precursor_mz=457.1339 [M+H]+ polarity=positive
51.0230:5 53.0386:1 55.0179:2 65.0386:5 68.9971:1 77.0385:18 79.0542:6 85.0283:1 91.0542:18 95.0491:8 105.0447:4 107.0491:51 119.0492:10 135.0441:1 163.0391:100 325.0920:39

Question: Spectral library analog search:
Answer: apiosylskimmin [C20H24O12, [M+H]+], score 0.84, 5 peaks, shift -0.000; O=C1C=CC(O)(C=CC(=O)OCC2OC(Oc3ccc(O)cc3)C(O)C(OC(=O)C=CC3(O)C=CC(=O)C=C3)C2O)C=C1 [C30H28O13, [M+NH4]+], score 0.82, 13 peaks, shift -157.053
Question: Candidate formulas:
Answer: C20H24O12 (-0.3 ppm), C11H24ClF3N8O4S (-3.4 ppm), C11H23F3N6O8S (+3.5 ppm), C12H22ClF5N8OS (+4.4 ppm); 167 CHNOPSFCl formulas within 5 ppm
Question: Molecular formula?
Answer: C20H24O12
Question: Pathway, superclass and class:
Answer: Shikimates and Phenylpropanoids / Coumarins / Simple coumarins
Question: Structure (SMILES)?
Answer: O=c1ccc2ccc(OC3OC(COC4OCC(O)C(O)C4O)C(O)C(O)C3O)cc2o1
Question: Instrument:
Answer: Orbitrap ID-X, MSn scans merged into one pseudo-MS2
Question: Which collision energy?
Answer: stepped or merged NCE 15/20/40/60
